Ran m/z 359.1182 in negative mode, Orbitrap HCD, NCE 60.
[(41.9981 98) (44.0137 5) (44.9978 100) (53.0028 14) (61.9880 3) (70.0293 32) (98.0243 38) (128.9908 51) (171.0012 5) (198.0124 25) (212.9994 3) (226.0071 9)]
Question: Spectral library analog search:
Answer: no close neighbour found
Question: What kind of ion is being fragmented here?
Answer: [M+HCOO]-
Question: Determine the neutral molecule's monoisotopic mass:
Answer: 314.1197
Question: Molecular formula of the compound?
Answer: C15H20ClFN2O2
Question: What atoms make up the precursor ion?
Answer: C16H21ClFN2O4-
Question: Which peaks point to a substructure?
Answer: 41.9981 = cyanate
Question: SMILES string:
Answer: O=C(NC(CO)CN1CCCCC1)c1cc(F)cc(Cl)c1
